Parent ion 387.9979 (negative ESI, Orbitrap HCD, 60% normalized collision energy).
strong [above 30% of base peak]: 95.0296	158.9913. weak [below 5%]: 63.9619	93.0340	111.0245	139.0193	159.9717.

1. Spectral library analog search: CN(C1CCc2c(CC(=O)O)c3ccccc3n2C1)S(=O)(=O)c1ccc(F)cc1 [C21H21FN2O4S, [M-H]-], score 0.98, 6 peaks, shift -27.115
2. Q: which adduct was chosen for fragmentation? [M-H]-
3. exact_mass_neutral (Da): 389.0055
4. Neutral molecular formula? C16H14Cl2FNO3S
5. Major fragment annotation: 95.0296 C6H4F-
6. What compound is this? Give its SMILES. O=C(CCCS(=O)(=O)c1ccc(F)cc1)Nc1cccc(Cl)c1Cl
